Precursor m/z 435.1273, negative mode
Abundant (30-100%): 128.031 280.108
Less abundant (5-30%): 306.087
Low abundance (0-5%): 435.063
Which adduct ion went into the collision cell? [M-H]-
Elemental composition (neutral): C23H18F2N4O3
Can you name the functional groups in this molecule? methoxy, urea, benzene ring, pyrimidine, aryl fluoride
Annotated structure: Cc1nc2ccc(NC(=O)Nc3cc(F)ccc3F)cc2c(=O)n1-c1ccc(OC)cc1
Instrument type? Orbitrap ID-X
CE: NCE 20
